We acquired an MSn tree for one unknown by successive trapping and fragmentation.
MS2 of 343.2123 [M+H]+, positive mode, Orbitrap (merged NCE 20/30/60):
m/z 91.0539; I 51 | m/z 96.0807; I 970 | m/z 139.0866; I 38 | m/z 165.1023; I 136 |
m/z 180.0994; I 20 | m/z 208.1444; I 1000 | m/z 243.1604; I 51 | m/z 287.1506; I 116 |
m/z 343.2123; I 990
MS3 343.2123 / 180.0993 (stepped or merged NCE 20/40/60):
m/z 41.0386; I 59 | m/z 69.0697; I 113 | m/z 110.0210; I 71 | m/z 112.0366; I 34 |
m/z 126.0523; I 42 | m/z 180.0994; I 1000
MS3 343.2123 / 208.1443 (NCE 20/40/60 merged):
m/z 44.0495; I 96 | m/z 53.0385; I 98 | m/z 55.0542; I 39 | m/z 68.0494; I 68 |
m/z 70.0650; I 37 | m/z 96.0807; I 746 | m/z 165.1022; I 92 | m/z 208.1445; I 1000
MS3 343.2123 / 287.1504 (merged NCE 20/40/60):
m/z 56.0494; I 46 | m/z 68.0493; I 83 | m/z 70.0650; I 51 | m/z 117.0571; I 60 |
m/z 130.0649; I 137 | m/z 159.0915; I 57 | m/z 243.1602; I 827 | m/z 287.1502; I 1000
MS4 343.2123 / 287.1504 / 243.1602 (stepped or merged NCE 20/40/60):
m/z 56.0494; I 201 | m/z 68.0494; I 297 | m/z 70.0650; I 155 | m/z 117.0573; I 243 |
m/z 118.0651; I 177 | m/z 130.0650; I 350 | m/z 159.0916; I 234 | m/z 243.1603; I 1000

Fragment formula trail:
C19H27N4O2+, minus C11H15O gives C8H12N4O+
C19H27N4O2+, minus C8H9NO gives C11H18N3O+
C19H27N4O2+, minus C4H8 gives C15H19N4O2+, minus CO2 gives C14H19N4+
Formula: C19H26N4O2
Smiles: CC(C)c1nnc(C2CCN(CC(=O)NCc3ccccc3)CC2)o1
